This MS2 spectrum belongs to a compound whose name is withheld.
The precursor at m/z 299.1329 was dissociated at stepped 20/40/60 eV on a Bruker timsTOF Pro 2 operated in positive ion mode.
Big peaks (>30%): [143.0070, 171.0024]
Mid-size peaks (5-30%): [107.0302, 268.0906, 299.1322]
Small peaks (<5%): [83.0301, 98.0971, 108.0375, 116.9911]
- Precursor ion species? [M+H]+
- Neutral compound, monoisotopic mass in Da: 298.1248
- Annotated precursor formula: C15H21ClFN2O+
- Give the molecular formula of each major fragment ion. 268.0906 C14H16ClFNO+; 171.0024 C8H5ClFO+; 143.0070 C7H5ClF+
- Interpret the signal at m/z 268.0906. C14H16ClFNO+
- What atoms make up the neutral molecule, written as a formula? C15H20ClFN2O
- How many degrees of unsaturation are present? 6
- Inferred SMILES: CNCC1CCN(C(=O)c2cc(C)c(F)cc2Cl)CC1
